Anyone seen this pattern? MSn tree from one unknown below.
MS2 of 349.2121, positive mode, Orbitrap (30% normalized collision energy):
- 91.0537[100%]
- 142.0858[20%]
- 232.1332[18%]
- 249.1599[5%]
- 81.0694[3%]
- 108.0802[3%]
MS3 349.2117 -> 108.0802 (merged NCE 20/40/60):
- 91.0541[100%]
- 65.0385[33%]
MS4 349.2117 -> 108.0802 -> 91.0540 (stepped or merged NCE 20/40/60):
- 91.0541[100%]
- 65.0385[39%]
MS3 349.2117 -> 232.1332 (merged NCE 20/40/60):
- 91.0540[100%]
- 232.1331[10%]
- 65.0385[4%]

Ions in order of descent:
C19H29N2O4+ -(C12H19NO4)-> C7H10N+ -(H3N)-> C7H7+
C19H29N2O4+ -(C5H11NO2)-> C14H18NO2+
ADDUCT	[M+H]+
FORMULA	C19H28N2O4
SMILES	CC(C)(C)OC(=O)NC1CCCC(NC(=O)OCc2ccccc2)C1
